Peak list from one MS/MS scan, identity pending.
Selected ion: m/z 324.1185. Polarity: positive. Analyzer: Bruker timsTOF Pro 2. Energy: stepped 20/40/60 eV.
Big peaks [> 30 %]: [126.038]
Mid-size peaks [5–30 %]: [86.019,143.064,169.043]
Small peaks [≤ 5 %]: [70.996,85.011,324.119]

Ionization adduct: [M+H]+. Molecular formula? C15H18FN3O2S. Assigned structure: Cc1nc(CNC(=O)NCCOc2cccc(F)c2)sc1C.
